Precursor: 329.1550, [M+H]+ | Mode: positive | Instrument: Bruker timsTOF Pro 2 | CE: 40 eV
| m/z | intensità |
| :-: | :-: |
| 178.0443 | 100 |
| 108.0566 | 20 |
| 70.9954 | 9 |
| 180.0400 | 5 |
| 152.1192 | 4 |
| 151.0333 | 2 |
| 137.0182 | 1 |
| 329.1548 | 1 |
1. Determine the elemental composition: C16H20N6S
2. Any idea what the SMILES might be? Cn1ccc(-c2nc(CNc3ccnc(C(C)(C)C)n3)cs2)n1
